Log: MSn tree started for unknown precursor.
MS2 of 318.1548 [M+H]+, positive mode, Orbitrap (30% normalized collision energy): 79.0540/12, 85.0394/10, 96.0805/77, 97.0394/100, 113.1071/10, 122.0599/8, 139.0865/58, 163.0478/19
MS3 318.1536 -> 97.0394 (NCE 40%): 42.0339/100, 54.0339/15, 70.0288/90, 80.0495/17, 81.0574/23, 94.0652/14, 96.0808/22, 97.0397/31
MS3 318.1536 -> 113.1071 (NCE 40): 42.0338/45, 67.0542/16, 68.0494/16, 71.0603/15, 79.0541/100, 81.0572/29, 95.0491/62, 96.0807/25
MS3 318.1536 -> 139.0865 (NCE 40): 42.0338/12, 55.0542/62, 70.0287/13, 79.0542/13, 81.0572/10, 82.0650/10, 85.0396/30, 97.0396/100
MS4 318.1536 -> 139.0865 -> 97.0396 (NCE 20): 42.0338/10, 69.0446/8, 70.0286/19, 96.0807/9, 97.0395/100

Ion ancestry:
C13H19F3N5O+ -(C9H14F3N3)-> C4H5N2O+
C13H19F3N5O+ -(C7H6F3N3O)-> C6H13N2+
C13H19F3N5O+ -(C6H8F3N3)-> C7H11N2O+ -(C3H6)-> C4H5N2O+
Formula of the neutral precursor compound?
C13H18F3N5O
Connectivity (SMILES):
Cn1nc(C(F)(F)F)cc1CNC(=O)N1CC2CCC2(N)C1
